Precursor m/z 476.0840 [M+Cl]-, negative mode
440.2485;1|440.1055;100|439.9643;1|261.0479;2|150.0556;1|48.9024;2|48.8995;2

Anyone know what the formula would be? C19H18F3N3O6. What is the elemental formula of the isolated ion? C19H18ClF3N3O6-. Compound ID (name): Andarine. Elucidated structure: CC(=O)Nc1ccc(OCC(C)(O)C(=O)Nc2ccc([N+](=O)[O-])c(C(F)(F)F)c2)cc1. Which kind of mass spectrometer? Orbitrap ID-X. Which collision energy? NCE 15%.
